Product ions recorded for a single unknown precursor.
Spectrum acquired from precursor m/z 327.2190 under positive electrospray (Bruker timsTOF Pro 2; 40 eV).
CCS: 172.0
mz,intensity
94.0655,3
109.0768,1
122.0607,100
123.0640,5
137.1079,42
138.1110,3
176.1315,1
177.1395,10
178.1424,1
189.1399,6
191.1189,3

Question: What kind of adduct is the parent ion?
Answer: [M+H]+
Question: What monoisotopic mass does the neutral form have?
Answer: 326.2107
Question: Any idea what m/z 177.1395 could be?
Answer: C11H17N2+
Question: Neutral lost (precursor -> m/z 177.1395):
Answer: C8H10N2O
Question: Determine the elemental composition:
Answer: C19H26N4O
Question: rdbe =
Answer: 9
Question: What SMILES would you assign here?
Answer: COc1ccc(CN2CCCC2c2nc3c(n2C)CCCC3)cn1
